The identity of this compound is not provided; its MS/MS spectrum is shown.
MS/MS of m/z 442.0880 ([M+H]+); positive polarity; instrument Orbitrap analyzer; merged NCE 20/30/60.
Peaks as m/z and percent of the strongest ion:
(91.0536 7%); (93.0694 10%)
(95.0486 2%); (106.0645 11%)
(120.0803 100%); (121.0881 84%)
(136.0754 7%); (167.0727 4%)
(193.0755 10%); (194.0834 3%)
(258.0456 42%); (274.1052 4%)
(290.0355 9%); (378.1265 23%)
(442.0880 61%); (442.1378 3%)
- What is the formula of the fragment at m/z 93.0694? C7H9+
- Provide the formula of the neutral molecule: C21H19N3O4S2
- Count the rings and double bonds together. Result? 14
- Identify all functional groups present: aniline nitrogen, sulfonamide, benzene ring
- Proposed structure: Cc1ccc(C)c(NS(=O)(=O)c2ccc(NC3=NS(=O)(=O)c4ccccc43)cc2)c1
